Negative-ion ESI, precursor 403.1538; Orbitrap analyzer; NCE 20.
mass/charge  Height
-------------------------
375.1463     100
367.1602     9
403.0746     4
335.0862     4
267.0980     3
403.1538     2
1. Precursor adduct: [M-H]-
2. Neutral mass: 404.1597
3. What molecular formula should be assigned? C21H20N6O3
4. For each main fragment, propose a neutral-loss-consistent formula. 375.1463 C21H19N4O3-
5. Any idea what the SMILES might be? c1cccc2c1N(C(=O)c1cccc(-n3cnnn3)c1)CC2CC1COCC(=O)N1
